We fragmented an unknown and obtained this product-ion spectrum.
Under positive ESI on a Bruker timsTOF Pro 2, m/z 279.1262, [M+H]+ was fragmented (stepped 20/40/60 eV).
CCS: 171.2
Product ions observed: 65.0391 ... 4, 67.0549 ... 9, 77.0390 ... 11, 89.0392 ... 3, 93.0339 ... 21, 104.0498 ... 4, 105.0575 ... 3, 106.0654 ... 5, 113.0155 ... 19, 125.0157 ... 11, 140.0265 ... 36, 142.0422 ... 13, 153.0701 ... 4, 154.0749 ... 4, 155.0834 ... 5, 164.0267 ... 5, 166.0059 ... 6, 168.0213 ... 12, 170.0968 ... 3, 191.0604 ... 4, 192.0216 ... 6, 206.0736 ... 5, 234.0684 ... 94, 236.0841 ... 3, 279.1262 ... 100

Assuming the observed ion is [M+H]+, M is 279.1262 - 1.0073 = 278.1189 Da.
Against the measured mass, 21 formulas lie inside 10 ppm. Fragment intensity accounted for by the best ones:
C10H16F2N4O3 -0.4 ppm, 81%
C15H19ClN2O +1.2 ppm, 90%
C14H19N2O2P +1.8 ppm, 87%
C8H16ClFN8 +6.7 ppm, 47%
With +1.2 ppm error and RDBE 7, C15H19ClN2O fits the fragments better than the alternatives.
Fragment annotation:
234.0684 C13H13ClNO+, loss of dimethylamine or ethylamine (C2H7N)
168.0213 C8H7ClNO+, loss of C7H13N
142.0422 C7H9ClN+, loss of C8H11NO
140.0265 C7H7ClN+, loss of C8H13NO
113.0155 C6H6Cl+, loss of C9H14N2O
93.0339 C6H5O+, loss of C9H15ClN2
77.0390 C6H5+, loss of C9H15ClN2O; phenyl
These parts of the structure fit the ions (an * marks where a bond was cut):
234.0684 *Cc1cc(NC(=O)C2CC=CC2)ccc1Cl
168.0213 *Cc1cc(NC(*)=O)ccc1Cl
142.0422 *Cc1cc(N*)ccc1Cl
140.0265 *Cc1cc(N*)ccc1Cl
ID: CN(C)Cc1cc(NC(=O)C2CC=CC2)ccc1Cl  FORMULA: C15H19ClN2O
